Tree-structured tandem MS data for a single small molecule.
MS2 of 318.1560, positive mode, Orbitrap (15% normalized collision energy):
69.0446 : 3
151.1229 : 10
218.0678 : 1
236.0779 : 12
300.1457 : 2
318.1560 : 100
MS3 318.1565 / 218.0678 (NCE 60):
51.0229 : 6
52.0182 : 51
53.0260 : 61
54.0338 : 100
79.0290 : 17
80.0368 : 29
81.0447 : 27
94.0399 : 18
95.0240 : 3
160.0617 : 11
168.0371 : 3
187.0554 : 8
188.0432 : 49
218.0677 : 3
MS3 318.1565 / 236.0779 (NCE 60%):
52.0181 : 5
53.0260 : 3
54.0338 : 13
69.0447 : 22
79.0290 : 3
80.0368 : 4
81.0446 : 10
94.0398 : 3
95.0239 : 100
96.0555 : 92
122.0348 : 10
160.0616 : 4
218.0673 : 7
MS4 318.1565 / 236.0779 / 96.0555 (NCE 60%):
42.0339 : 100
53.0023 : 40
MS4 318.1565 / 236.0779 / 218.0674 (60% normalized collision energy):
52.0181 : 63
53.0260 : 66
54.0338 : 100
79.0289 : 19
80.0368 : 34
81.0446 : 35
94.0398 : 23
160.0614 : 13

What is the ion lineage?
C15H20N5O3+, minus C6H12O gives C9H8N5O2+
C15H20N5O3+, minus C6H10 gives C9H10N5O3+, minus C5H4N2O3 gives C4H6N3+
C15H20N5O3+, minus C6H10 gives C9H10N5O3+, minus H2O gives C9H8N5O2+
1. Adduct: [M+H]+
2. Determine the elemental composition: C15H19N5O3
3. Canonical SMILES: O=C(O)Cn1ccc(NC(=O)c2cnn(C3CCCCC3)c2)n1
